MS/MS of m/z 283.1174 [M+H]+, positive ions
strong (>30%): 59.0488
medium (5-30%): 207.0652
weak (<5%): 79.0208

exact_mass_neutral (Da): 282.1103
MolecularFormula: C14H18O6
Identify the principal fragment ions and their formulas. 207.0652 C11H11O4+; 59.0488 C3H7O+
Compound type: Benzenoids / Benzene and substituted derivatives
Proposed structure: COCCOC(=O)c1ccccc1C(=O)OCCOC
Identity: BIS(2-METHOXYETHYL) PHTHALATE
Instrument: Orbitrap ID-X, MSn scans merged into one pseudo-MS2
Collision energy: merged NCE 15/20/40/60
